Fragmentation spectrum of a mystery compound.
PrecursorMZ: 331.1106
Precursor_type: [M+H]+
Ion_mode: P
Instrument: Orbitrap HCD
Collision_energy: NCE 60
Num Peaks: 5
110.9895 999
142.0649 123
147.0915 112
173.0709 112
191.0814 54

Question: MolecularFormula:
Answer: C17H18N2O3S
Question: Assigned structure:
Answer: c1cc(NC(=O)OCC)cc2c1N(C(=O)c1cccs1)CCC2
